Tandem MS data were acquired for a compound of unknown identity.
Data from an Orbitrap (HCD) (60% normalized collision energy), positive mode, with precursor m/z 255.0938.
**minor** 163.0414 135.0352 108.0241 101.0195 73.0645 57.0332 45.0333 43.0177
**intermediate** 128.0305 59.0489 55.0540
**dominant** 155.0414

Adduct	[M+H]+
Formula	C12H12F2N2O2
Smiles	CC(C)C(C(=O)O)n1cnc2cc(F)c(F)cc21
